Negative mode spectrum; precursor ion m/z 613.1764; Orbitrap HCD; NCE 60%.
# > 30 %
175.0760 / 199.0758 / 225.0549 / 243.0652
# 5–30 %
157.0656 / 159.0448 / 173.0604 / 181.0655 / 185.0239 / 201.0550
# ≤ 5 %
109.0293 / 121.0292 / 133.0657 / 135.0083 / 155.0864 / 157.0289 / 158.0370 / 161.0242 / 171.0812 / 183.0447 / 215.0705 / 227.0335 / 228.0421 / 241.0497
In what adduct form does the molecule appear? [M+HCOO]-. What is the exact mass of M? 568.1792. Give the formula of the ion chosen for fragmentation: C27H33O16-. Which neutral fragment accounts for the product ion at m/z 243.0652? C13H22O12. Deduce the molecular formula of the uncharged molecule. C26H32O14. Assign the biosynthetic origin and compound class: Shikimates and Phenylpropanoids > Stilbenoids. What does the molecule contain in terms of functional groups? phenol; alcohol; glycoside; benzene ring. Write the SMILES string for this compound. OCC1OC(Oc2cc(O)cc(C=Cc3ccc(OC4OC(CO)C(O)C(O)C4O)cc3O)c2)C(O)C(O)C1O. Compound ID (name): Mulberroside A.
